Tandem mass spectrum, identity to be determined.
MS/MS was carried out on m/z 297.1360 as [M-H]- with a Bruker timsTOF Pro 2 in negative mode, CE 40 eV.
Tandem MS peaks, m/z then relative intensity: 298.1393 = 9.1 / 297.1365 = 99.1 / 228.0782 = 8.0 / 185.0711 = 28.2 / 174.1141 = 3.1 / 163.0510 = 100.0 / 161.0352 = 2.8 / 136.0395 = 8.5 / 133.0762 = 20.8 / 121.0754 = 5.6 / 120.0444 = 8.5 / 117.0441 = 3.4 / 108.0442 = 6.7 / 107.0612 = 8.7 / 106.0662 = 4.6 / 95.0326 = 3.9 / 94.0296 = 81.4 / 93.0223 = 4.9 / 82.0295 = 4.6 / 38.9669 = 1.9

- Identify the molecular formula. C16H18N4O2
- In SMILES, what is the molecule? Cc1ccnc(N2CCN(C(=O)c3cc[nH]c(=O)c3)CC2)c1
